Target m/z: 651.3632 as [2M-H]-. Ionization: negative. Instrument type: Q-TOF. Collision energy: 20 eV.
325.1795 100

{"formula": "C17H22N6O", "fragments": "325.1795 C17H21N6O-"}
